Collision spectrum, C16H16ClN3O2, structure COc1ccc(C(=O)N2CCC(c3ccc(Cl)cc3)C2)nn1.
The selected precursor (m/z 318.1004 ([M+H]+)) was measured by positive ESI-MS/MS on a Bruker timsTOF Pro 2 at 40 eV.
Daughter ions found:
Medium (5 to 30%): 81.0455, 125.0164, 129.0707, 165.0480, 166.0619. Large (over 30%): 109.0405, 130.0785, 137.0358.
